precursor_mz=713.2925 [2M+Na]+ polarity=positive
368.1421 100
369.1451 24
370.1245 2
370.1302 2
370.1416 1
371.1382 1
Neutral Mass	345.1511
Formula	C18H23N3O2S
Instrument	Bruker timsTOF Pro 2
Collision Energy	20/40/60 eV combined
Ccs	270.4
